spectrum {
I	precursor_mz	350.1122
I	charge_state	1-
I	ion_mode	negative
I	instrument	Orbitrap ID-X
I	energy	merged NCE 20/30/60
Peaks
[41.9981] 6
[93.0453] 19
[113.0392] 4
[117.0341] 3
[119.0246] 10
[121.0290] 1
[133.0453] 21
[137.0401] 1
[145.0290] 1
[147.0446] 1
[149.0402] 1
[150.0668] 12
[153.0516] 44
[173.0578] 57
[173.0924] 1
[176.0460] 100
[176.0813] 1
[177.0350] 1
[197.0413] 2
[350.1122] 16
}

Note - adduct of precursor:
[M-H]-
Based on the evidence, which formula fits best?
C17H16F3N3O2
Interpreted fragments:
176.0460 C8H6N3O2-, 173.0578 C9H8F3-, 153.0516 C9H7F2-
Please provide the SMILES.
CNC(=O)c1ccc(NC(=O)C(C)c2ccc(C(F)(F)F)cc2)nc1
